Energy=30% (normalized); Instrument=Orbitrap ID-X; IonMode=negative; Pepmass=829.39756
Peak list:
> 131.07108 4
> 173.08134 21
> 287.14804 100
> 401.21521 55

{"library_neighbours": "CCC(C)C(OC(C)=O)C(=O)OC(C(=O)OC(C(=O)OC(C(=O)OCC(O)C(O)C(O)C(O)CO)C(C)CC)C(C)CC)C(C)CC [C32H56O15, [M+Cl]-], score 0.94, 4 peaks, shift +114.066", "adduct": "[M+Cl]-", "formula": "C38H66O17", "fragments": "401.21521 C20H33O8-, 287.14804 C14H23O6-, 173.08134 C8H13O4-, 131.07108 C6H11O3-", "rdbe": "6", "class": "Organic acids and derivatives > Carboxylic acids and derivatives > Hexacarboxylic acids and derivatives", "smiles": "CCC(C)C(OC(C)=O)C(=O)OC(C(=O)OC(C(=O)OC(C(=O)OC(C(=O)OCC(O)C(O)C(O)C(O)CO)C(C)CC)C(C)CC)C(C)CC)C(C)CC"}
